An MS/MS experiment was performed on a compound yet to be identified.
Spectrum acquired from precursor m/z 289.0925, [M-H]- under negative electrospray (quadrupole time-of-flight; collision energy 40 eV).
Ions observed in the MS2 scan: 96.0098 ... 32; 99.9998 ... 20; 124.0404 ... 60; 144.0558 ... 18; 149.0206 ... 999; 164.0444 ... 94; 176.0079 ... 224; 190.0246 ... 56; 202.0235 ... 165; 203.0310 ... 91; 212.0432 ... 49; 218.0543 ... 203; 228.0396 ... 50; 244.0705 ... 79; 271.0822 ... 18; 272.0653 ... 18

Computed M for [M-H]-: 289.0925 + 1.0073 = 290.0998
Mass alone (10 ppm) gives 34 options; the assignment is C11H13F3N4O2, error +2.5 ppm, RDBE 6.
My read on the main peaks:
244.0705 C10H9F3N3O-, loss of formamide (or NH3 + CO) (CH3NO)
218.0543 C8H7F3N3O-, loss of C3H5NO
202.0235 C7H3F3N3O-, loss of C4H9NO
176.0079 C5HF3N3O-, loss of C6H11NO
164.0444 C5H5F3N3-, loss of C6H7NO2
Fragment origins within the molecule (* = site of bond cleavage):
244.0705 *C1CCC1C(=O)Nc1cc(C(F)(F)F)n(C)n1
218.0543 *CC(*)C(=O)Nc1cc(C(F)(F)F)n(C)n1
202.0235 *C(*)C(=O)Nc1cc(C(F)(F)F)n(C)n1
176.0079 *C(=O)Nc1cc(C(F)(F)F)n(*)n1
Formula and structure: C11H13F3N4O2; Cn1nc(NC(=O)C2CCC2C(N)=O)cc1C(F)(F)F
Record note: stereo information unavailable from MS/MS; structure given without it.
